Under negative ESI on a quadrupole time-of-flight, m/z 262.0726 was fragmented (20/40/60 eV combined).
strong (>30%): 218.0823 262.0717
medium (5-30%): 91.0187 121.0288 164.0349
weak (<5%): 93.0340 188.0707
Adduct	[M-H]-
Neutral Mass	263.0794
Precursor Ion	C13H12NO5-
Fragments	218.0823 C12H12NO3-, 164.0349 C8H6NO3-, 121.0288 C7H5O2-, 91.0187 C6H3O-
Neutral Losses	CO2 (carbon dioxide) to 218.0823
Formula	C13H13NO5
Rdbe	8
Groups	carboxylic acid, amide, benzene ring, pyrrolidine
Smiles	O=C(O)C1CCN(C(=O)c2ccc3c(c2)OCO3)C1
